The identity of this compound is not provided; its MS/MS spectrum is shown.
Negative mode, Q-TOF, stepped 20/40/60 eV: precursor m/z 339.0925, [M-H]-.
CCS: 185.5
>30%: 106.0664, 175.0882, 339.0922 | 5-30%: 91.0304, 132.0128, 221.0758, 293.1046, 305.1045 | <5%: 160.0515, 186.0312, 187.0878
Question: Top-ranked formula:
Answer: C17H16N4O2S
Question: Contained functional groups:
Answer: amide, nitrile, thioether, benzene ring
Question: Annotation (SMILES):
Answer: Cc1ccc(NC(=O)C2CSCN2C(=O)c2c[nH]c(C#N)c2)cc1
Question: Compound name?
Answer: 3-(5-cyano-1H-pyrrole-3-carbonyl)-N-(4-methylphenyl)-1,3-thiazolidine-4-carboxamide
